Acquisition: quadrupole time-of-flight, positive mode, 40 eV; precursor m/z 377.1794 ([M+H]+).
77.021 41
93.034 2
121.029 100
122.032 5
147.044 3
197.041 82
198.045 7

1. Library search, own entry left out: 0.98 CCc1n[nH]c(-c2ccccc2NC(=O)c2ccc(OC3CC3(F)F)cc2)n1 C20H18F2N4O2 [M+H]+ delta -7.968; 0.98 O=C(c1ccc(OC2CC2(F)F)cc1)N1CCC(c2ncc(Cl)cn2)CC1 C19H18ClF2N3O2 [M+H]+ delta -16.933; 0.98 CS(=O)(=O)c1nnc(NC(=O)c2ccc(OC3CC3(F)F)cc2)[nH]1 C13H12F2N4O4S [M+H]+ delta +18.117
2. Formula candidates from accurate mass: C22H24N4S (-0.1 ppm), C18H27ClF2N2O2 (-2.1 ppm), C19H22F2N4O2 (+2.8 ppm), C14H29FO10 (-6.3 ppm); 91 CHNOPSFCl formulas within 10 ppm
3. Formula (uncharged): C19H22F2N4O2
4. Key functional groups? amide; benzene ring; piperidine
5. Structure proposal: CCc1nc(C2CCN(C(=O)c3ccc(OC4CC4(F)F)cc3)CC2)n[nH]1
